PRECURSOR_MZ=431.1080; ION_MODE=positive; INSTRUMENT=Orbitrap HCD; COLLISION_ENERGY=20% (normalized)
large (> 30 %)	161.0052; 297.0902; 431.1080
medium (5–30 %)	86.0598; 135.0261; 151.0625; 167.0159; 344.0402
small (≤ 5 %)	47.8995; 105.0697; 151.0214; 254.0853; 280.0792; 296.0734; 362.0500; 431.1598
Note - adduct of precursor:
[M+H]+
Chemical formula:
C21H22N2O4S2
Assigned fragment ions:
297.0902 C13H17N2O4S+; 161.0052 C9H5OS+; 86.0598 C4H8NO+
Groups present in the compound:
amide, sulfonamide, benzene ring, morpholine, thiophene
Common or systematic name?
N-{2-[4-(morpholin-4-ylsulfonyl)phenyl]ethyl}-1-benzothiophene-2-carboxamide
Elucidated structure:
c1cc(CCNC(=O)c2cc3ccccc3s2)ccc1S(=O)(=O)N1CCOCC1
